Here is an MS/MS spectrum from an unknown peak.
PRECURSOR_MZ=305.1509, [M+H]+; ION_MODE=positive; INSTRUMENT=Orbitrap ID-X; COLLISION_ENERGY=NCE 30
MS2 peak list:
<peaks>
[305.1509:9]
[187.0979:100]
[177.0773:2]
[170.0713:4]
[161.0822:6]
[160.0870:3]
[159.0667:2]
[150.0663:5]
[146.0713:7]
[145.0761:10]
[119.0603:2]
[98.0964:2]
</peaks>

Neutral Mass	304.1436
Precursor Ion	C17H17N6+
Fragments	187.0979 C10H11N4+, 170.0713 C10H8N3+, 161.0822 C8H9N4+, 146.0713 C8H8N3+, 145.0761 C9H9N2+
Formula	C17H16N6
Rdbe	13
Groups	aniline nitrogen, benzene ring, imidazole, pyrazole
Smiles	N1(c2nccn3nc(C)cc23)CC(n2cnc3ccccc32)C1
